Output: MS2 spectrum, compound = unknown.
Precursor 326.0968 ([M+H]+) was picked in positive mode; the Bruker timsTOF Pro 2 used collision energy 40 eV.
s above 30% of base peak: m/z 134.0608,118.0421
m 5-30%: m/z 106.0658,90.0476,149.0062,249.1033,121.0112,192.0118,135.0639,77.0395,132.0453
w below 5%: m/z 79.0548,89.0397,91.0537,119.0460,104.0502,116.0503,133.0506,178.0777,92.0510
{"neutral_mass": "325.0885", "precursor_ion": "C17H16N3O2S+", "fragments": "149.0062 C8H5OS+, 134.0608 C8H8NO+, 121.0112 C7H5S+, 106.0658 C7H8N+, 90.0476 C7H6+", "diagnostic_ions": "77.0395 = phenyl", "formula": "C17H15N3O2S", "rdbe": "12", "smiles": "NC(=O)c1cccc(CSc2nnc(Cc3ccccc3)o2)c1"}
